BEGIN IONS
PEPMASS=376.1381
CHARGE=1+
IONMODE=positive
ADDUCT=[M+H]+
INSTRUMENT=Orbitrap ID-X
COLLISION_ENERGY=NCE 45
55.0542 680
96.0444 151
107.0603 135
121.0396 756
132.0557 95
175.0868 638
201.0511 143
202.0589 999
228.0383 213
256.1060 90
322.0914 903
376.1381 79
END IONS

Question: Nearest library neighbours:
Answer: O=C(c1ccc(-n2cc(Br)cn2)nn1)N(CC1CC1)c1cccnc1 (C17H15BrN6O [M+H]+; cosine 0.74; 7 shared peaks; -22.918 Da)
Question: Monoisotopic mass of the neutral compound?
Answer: 375.1307
Question: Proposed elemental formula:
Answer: C18H16F3N5O
Question: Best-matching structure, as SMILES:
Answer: Cn1c(C(F)(F)F)nc2cncc(C(=O)N(CC3CC3)c3cccnc3)c21
Question: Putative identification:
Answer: N-(cyclopropylmethyl)-1-methyl-N-(pyridin-3-yl)-2-(trifluoromethyl)-1H-imidazo[4,5-c]pyridine-7-carboxamide
